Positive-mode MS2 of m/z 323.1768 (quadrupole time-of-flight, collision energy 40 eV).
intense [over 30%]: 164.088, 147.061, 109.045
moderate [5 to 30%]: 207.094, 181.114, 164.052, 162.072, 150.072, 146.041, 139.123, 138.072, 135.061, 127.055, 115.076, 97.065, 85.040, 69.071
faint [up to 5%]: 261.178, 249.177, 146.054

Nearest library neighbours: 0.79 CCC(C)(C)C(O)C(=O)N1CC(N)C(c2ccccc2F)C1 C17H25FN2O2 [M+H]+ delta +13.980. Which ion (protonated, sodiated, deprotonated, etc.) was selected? [M+H]+. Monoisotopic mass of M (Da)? 322.1693. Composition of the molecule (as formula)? C17H23FN2O3. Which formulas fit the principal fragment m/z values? 164.088 C10H11FN+; 147.061 C10H8F+; 109.045 C7H6F+. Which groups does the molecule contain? carboxylic acid; amide; primary amine; benzene ring; pyrrolidine; aryl fluoride. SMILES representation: CCC(CC)(C(=O)O)C(=O)N1CC(N)C(c2ccccc2F)C1. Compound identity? rac-2-[(3R,4S)-3-amino-4-(2-fluorophenyl)pyrrolidine-1-carbonyl]-2-ethylbutanoic acid.
